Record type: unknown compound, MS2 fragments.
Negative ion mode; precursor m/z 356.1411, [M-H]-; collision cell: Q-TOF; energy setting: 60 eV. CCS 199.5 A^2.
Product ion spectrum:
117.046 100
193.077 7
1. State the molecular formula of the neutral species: C22H19N3O2
2. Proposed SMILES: COCc1cccc(NC(=O)c2ccc(-n3cnc4ccccc43)cc2)c1
